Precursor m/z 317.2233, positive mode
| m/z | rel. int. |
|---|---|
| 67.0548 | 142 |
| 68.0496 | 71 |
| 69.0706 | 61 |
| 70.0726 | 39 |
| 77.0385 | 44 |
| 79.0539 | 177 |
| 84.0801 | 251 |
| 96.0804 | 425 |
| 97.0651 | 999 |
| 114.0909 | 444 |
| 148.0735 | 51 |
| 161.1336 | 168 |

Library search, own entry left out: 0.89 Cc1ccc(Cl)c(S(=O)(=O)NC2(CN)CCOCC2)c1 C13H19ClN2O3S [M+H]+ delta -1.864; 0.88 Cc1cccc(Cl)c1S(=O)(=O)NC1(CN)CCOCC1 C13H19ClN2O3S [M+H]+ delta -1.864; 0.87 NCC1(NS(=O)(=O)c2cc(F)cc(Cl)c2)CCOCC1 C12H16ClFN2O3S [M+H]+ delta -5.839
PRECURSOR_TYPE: [M+H-H2O]+
Monoisotopic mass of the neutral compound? 334.2256
Possible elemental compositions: C12H30N8OS (+0.8 ppm), C19H30N2O3 (+2.8 ppm), C17H32F2N2S (+3.5 ppm), C14H28F2N6O (-8.0 ppm); 15 CHNOPSFCl formulas within 10 ppm
Proposed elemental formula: C19H30N2O3
What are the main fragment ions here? 114.0909 C6H12NO+, 97.0651 C6H9O+, 96.0804 C6H10N+
Identify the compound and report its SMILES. CC(C)(C)c1ccc(CCNC(=O)NCC2(O)CCOCC2)cc1
Instrument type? Bruker timsTOF Pro 2
Collision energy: 40 eV
CCS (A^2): 177.7
